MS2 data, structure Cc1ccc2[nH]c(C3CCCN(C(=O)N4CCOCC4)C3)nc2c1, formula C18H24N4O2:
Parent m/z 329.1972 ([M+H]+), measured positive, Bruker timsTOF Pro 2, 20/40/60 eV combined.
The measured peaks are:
# +++ (above 30% of base peak)
242.1295; 329.1977
# ++ (5-30%)
145.0767; 146.0842; 159.0925; 171.0924; 185.1081; 186.1148; 199.1236
# + (below 5%)
70.0289; 114.0553; 170.0849; 172.0994; 183.0921; 184.0993; 213.1030
CCS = 181.2
